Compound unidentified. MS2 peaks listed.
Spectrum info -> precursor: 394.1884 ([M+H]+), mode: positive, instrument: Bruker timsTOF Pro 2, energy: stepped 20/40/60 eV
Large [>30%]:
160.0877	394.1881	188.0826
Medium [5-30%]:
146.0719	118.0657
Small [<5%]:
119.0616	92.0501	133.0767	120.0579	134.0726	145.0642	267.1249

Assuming [M+H]+, what neutral mass results? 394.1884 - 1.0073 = 393.1811 Da.
How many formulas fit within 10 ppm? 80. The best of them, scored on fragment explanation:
C19H28N3O4P -1.6 ppm, 100%
C20H28ClN3O3 -2.0 ppm, 100%
C21H23N5O3 +2.6 ppm, 100%
C21H23N5O3 or C19H28N3O4P? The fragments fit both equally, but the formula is C21H23N5O3 (+2.6 ppm, RDBE 13).
Interpretation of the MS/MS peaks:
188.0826 C10H10N3O+, loss of C11H14N2O2
160.0877 C9H10N3+, loss of C12H14N2O3
146.0719 C8H8N3+, loss of C13H16N2O3
118.0657 C8H8N+, loss of C13H16N4O3
92.0501 C6H6N+, loss of C15H18N4O3
Spectrum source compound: Cc1cc(C(=O)N2CC(C(=O)N(C)C)Oc3ccccc32)c2c(C)nn(C)c2n1, C21H23N5O3.
